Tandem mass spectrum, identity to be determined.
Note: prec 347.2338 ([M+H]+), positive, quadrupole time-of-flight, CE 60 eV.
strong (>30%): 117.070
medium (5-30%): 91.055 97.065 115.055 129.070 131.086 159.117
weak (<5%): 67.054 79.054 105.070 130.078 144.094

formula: C20H30N2O3
smiles: c1cccc2c1C(NC(=O)NCC1(OC)CCOCC1)C(C)(C)CC2
